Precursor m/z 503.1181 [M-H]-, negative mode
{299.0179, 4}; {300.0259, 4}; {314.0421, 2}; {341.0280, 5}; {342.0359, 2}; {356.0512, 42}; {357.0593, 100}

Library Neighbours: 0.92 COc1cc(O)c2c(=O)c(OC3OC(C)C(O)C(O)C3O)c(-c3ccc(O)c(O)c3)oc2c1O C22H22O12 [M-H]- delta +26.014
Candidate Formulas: C13H17F5N10O6 (+0.2 ppm), C23H26Cl2N6OS (-2.4 ppm), C24H24O12 (-2.8 ppm), C17H23F2N8O4PS (-3.0 ppm); 257 CHNOPSFCl formulas within 5 ppm
Formula: C24H24O12
Smiles: COc1cc(O)c2c(=O)c(OC3OC(C)C(O)C(O)C3O)c(-c3ccc(O)cc3)oc2c1OC(C)=O
Instrument: Orbitrap ID-X
Collision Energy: 30% (normalized)
